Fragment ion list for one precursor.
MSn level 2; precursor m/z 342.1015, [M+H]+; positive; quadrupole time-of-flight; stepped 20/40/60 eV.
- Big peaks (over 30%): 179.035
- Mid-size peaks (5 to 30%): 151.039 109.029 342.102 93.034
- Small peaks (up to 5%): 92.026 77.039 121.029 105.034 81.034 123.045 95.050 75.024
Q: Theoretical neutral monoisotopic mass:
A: 341.0933
Q: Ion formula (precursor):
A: C15H20NO6S+
Q: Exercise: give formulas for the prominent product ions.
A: 179.035 C9H7O4+, 151.039 C8H7O3+, 121.029 C7H5O2+, 93.034 C6H5O+, 92.026 C6H4O+, 77.039 C6H5+
Q: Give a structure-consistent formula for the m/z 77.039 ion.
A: C6H5+
Q: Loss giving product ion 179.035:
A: C6H13NO2S
Q: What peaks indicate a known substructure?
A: 105.034 = benzoyl; 77.039 = phenyl
Q: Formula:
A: C15H19NO6S
Q: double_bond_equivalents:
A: 7
Q: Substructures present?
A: carboxylic acid, amide, sulfone, benzene ring
Q: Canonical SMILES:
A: CC1CN(C(=O)c2cccc(OCC(=O)O)c2)CCS(=O)(=O)C1
